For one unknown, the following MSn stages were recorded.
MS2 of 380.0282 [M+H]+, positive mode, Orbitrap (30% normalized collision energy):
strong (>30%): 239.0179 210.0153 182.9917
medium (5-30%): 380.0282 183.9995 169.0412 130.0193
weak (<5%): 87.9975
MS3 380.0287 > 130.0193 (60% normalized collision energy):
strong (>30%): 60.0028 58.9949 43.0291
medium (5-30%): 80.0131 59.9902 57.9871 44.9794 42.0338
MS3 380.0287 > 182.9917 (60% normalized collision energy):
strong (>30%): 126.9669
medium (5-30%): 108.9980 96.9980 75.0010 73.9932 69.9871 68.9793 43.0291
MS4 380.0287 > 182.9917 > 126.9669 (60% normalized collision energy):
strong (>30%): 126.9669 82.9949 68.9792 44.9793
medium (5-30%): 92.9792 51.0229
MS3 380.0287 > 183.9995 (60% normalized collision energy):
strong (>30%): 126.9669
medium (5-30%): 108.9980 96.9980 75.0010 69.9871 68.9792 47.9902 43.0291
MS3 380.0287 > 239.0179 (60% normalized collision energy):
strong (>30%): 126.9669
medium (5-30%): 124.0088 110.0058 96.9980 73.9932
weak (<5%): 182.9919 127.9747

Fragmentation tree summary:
C16H15ClN3O2S2+ -(C10H10ClO2)-> C6H5N3S2+
C16H15ClN3O2S2+ -(C10H9ClO2)-> C6H6N3S2+
C16H15ClN3O2S2+ -(C7H6ClO)-> C9H9N3OS2+
Question: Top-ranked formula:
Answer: C16H14ClN3O2S2
Question: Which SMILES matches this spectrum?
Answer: c1csc(-c2nnc(NC(=O)C(C)Oc3ccc(Cl)cc3C)s2)c1
Question: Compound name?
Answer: 2-(4-chloro-2-methylphenoxy)-N-(5-thien-2-yl-1,3,4-thiadiazol-2-yl)propanamide
